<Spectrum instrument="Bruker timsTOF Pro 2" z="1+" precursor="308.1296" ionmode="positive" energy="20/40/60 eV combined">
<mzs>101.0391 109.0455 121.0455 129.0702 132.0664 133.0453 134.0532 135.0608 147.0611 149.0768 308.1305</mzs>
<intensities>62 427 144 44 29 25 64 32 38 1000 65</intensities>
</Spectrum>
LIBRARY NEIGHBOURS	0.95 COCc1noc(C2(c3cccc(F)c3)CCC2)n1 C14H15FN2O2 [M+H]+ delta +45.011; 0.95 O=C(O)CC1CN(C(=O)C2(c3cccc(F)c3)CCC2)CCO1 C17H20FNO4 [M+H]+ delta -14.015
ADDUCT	[M+H]+
CANDIDATE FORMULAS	C16H18FNO4 (+1.1 ppm), C19H17NO3 (+4.8 ppm), C13H18N5O2P (+8.2 ppm); 36 CHNOPSFCl formulas within 10 ppm
FORMULA	C16H18FNO4
GROUPS	carboxylic acid; amide; benzene ring; morpholine; aryl fluoride
SMILES	O=C(O)C1CN(C(=O)C2(c3cccc(F)c3)CCC2)CCO1
